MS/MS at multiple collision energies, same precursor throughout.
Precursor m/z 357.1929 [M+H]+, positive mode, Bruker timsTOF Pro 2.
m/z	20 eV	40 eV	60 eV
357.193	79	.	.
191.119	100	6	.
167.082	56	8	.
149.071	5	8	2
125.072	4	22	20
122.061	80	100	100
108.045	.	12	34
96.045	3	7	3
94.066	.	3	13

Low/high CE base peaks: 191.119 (C11H15N2O+) / 122.061 (C7H8NO+).
Molecular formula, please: C19H24N4O3. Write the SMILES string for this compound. CC(=O)NCc1cc(OC2CCN(C(=O)c3ccc(C)n3C)C2)ccn1.
